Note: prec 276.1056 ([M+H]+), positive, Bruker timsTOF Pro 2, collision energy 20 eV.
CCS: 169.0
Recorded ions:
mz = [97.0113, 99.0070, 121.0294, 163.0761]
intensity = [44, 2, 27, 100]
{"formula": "C15H17NO2S", "smiles": "CC(C)Oc1ccc(C(=O)NCc2cccs2)cc1"}
